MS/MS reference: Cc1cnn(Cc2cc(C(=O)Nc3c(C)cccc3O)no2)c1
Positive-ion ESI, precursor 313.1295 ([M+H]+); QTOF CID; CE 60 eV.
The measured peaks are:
65.0373 6
77.0359 12
77.0386 37 C6H5+
83.0629 7 C4H7N2+
93.0580 10 C6H7N+
94.0651 100 C6H8N+
95.0606 90 C5H7N2+
122.0617 12 C7H8NO+
147.0495 4
159.0564 6 C9H7N2O+
Collision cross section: 184.9
